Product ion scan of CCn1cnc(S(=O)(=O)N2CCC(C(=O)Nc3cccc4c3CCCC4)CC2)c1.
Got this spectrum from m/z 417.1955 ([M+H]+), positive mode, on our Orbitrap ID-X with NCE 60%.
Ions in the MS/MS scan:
56.0493; 8.6 | 67.0539; 9.7 | 82.0648; 15.8 | 83.0727; 6.6 | 97.0758; 2.9 | 100.0212; 3.8 | 110.0596; 5.5 | 111.0677; 2.5 | 127.0321; 12.9 | 143.0271; 9.6 | 145.0428; 6.0 | 146.0962; 2.2 | 159.0218; 2.6 | 159.0413; 3.6 | 176.0490; 4.5 | 177.0327; 100.0 | 188.0487; 49.2 | 242.0959; 5.5
